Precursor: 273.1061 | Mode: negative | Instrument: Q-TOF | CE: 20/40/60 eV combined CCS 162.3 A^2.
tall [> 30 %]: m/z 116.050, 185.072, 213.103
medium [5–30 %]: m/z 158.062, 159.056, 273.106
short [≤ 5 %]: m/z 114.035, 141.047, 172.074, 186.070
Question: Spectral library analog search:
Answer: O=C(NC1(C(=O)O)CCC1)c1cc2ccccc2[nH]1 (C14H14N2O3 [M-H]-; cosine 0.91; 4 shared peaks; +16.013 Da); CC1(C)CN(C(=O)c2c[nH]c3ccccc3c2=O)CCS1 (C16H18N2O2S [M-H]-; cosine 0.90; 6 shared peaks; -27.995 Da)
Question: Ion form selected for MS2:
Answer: [M-H]-
Question: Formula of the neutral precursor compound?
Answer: C15H18N2OS
Question: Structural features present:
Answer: amide; thioether; benzene ring; indole
Question: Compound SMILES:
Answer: C1(C)C(C)SCCN1C(=O)c1cccc2cc[nH]c12
